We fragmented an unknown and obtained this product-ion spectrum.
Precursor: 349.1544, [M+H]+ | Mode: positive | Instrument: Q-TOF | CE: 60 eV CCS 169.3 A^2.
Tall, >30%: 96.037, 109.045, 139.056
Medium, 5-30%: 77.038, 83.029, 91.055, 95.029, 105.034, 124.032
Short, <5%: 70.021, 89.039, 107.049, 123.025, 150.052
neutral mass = 348.1461
precursor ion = C16H21F4N2O2+
fragments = 124.032 C7H5FO+, 109.045 C7H6F+, 96.037 C6H5F+, 91.055 C7H7+, 83.029 C5H4F+
diagnostic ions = 109.045 = fluorobenzyl, 91.055 = benzyl/tropylium, 77.038 = phenyl
formula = C16H20F4N2O2
rdbe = 6
groups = amide; methoxy; tertiary amine; benzene ring; piperidine; trifluoromethyl; aryl fluoride
smiles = COc1cccc(CN2CC(NC(C)=O)CCC2C(F)(F)F)c1F
name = N-{1-[(2-fluoro-3-methoxyphenyl)methyl]-6-(trifluoromethyl)piperidin-3-yl}acetamide
